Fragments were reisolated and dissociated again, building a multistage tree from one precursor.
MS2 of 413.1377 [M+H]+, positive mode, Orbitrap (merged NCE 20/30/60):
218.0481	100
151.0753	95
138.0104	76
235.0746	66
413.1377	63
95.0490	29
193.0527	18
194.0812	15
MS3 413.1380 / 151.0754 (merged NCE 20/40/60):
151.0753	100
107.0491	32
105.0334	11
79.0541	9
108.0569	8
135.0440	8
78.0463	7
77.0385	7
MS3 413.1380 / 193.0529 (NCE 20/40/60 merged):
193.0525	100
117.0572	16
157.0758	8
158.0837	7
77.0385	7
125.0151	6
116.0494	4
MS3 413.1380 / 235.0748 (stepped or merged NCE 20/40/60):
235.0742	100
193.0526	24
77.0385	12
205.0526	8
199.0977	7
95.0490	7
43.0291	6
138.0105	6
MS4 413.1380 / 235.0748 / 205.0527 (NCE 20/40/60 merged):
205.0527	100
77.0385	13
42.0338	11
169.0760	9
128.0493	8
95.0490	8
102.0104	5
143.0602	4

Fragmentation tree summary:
C21H22ClN4O3+, minus C12H11ClN4O gives C9H11O2+
C21H22ClN4O3+, minus C11H12N2O3 gives C10H10ClN2+
C21H22ClN4O3+, minus C10H10O3 gives C11H12ClN4+, minus H2N2 gives C11H10ClN2+
formula: C21H21ClN4O3
smiles: c1(CC(=O)NN=Cc2c(C)nn(-c3ccccc3)c2Cl)ccc(OC)c(OC)c1
